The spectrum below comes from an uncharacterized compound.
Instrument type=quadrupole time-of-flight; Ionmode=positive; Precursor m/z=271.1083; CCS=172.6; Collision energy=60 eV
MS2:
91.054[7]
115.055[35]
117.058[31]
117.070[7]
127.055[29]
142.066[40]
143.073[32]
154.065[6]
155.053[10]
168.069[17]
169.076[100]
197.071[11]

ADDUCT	[M+H]+
FORMULA	C15H14N2O3
GROUPS	carboxylic acid; benzene ring; pyrimidine
SMILES	CC(Oc1cccc(C=Cc2ccncn2)c1)C(=O)O
NAME	2-{3-[2-(pyrimidin-4-yl)ethenyl]phenoxy}propanoic acid
